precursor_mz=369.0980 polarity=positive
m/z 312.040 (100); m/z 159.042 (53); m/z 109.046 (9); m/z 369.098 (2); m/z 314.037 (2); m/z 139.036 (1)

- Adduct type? [M+H]+
- Identify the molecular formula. C18H16ClF3N2O
- What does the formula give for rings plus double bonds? 10
- Structure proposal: C1CC1NC(=O)c1ccc(NCc2ccc(C(F)(F)F)cc2)cc1Cl
- Instrument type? Bruker timsTOF Pro 2
- CE: 20/40/60 eV combined
- CCS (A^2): 189.1
